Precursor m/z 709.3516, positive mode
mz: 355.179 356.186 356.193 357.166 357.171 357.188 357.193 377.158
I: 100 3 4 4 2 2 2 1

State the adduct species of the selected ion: [2M+H]+
Uncharged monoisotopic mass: 354.1726
Give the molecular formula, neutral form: C16H26N4O3S
Instrument: Bruker timsTOF Pro 2
Collision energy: 20 eV
CCS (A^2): 262.1
